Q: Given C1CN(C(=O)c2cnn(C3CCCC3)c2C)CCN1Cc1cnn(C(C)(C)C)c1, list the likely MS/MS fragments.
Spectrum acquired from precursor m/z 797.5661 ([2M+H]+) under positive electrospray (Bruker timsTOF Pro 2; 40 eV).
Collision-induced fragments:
strong (>30%): 399.2871
medium (5-30%): 137.1074
Collision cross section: 292.9
